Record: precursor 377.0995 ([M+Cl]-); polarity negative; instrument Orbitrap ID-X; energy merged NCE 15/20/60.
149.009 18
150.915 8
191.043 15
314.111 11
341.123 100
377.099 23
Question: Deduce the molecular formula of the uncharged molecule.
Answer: C15H17F3N4O2
Question: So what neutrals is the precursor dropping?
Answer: ClH (hydrogen chloride) to 341.123
Question: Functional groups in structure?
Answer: amide; nitrile; trifluoromethyl
Question: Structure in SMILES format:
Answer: CC(C(=O)NC1(C#N)CCCCC1)n1nc(C(F)(F)F)ccc1=O
